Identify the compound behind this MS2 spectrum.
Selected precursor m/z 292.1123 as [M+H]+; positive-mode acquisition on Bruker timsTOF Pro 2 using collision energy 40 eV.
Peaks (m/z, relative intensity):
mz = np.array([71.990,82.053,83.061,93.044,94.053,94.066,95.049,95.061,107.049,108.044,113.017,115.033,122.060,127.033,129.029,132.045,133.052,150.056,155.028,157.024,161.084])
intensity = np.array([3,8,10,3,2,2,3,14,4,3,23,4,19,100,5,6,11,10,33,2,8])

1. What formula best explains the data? C14H17N3O2S
2. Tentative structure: CCOc1ccc(NC(=O)CSc2nccn2C)cc1
